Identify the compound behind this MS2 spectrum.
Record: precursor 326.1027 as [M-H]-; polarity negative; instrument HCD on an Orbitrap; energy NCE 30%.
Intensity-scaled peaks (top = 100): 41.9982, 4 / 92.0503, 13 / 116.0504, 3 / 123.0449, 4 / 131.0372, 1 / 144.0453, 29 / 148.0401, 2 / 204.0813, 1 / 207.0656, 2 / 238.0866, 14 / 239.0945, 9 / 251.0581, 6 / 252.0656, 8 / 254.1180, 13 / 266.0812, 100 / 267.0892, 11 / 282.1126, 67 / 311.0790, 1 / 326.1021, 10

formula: C18H17NO5
smiles: COc1ccc(C=CC(=O)Nc2ccccc2C(=O)O)cc1OC
name: tranilast
